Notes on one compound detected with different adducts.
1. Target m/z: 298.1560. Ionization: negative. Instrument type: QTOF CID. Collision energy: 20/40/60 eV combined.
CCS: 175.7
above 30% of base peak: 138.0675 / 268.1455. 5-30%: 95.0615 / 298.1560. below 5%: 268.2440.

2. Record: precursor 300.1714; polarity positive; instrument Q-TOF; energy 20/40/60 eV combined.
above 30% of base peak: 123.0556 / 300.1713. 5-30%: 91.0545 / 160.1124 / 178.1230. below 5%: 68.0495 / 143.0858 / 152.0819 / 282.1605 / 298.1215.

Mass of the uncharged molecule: 299.1633 from 298.1560 as [M-H]-; 299.1641 from 300.1714 as [M+H]+.
{"formula": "C17H21N3O2", "fragments": "from the [M+H]+ precursor, 282.1605 C17H20N3O+; 178.1230 C11H16NO+; 160.1124 C11H14N+; 123.0556 C6H7N2O+; 91.0545 C7H7+", "smiles": "Cc1[nH]nc(C(=O)N2CCC(CO)(c3ccccc3)C2)c1C"}
